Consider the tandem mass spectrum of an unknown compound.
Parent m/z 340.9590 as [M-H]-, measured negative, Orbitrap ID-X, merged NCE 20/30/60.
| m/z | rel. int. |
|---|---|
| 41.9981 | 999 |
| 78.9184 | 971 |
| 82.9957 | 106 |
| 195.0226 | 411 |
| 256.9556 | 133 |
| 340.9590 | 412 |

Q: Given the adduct [M-H]-, what is the neutral mass? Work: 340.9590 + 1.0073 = 341.9663 Da.
The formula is C12H11BrN2O3S (-3.2 ppm, RDBE 8).
Observed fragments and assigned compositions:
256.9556 C8H6BrN2O3-, loss of C4H4S
195.0226 C8H7N2O2S-, loss of C4H3BrO
82.9957 C4H3S-, loss of C8H7BrN2O3
78.9184 Br-, loss of C12H10N2O3S; bromide
41.9981 CNO-, loss of C11H10BrNO2S; cyanate
The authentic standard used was 5-bromo-N-{2-[(2-thienylcarbonyl)amino]ethyl}-2-furamide, C12H11BrN2O3S, SMILES O=C(NCCNC(=O)c1cccs1)c1ccc(Br)o1.
